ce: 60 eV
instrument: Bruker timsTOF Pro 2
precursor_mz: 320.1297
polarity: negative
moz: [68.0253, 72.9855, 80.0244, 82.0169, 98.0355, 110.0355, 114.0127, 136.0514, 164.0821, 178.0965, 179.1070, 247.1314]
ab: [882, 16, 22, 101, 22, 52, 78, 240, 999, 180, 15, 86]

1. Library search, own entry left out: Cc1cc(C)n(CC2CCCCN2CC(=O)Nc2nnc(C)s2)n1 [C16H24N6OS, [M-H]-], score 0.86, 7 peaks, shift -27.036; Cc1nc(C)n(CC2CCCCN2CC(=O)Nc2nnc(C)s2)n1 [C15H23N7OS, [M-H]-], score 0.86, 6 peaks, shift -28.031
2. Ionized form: [M-H]-
3. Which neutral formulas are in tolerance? C13H19N7OS (-0.6 ppm), C11H21FN5O3P (+1.2 ppm), C18H21F2NS (+2.2 ppm); 39 CHNOPSFCl formulas within 10 ppm
4. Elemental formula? C13H19N7OS
5. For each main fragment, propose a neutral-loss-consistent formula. 164.0821 C8H10N3O-, 136.0514 C6H6N3O-, 114.0127 C3H4N3S-, 68.0253 C2H2N3-
6. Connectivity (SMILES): c1(NC(=O)CN2CCCCC2Cn2cncn2)nnc(C)s1
